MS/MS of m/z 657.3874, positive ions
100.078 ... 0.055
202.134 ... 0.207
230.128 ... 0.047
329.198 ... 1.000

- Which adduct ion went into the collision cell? [2M+H]+
- What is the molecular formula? C18H24N4O2
- Major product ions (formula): 329.198 C18H25N4O2+; 230.128 C13H16N3O+; 202.134 C12H16N3+
- Output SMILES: COC1CNC(C(=O)Nc2cnn(-c3cc(C)ccc3C)c2C)C1
- Instrument: Bruker timsTOF Pro 2
- Energy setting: 20/40/60 eV combined
- CCS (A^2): 260.6
